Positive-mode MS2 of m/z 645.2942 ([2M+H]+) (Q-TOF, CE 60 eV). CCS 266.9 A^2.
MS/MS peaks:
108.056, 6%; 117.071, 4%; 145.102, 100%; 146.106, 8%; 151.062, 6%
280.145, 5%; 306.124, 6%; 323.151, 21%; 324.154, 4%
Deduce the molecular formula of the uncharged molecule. C18H18N4O2. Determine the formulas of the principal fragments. 323.151 C18H19N4O2+, 145.102 C11H13+, 108.056 C5H6N3+. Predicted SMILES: NC(=O)c1c[nH]c(-c2noc(C3CCc4ccccc4CC3)n2)c1.
